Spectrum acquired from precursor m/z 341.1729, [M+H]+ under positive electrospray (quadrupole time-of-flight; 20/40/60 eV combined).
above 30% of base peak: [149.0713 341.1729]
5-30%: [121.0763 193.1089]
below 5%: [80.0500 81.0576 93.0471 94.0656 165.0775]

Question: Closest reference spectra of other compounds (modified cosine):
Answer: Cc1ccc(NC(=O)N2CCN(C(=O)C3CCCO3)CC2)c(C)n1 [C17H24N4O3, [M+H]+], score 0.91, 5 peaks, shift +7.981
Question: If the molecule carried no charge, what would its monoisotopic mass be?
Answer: 340.1648
Question: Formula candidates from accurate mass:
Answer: C11H26Cl2N8 (-0.4 ppm), C19H23F3O2 (+1.8 ppm), C17H20N6O2 (+2.5 ppm), C13H25FN2O7 (+3.1 ppm), C9H25ClN10S (-4.9 ppm); 49 CHNOPSFCl formulas within 10 ppm
Question: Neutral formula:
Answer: C17H20N6O2
Question: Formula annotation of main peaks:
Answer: 193.1089 C9H13N4O+, 149.0713 C8H9N2O+, 121.0763 C7H9N2+
Question: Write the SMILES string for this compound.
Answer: CCn1c(C)cc2[nH]nc(NC(=O)c3c4c(nn3C)CCC4)c2c1=O
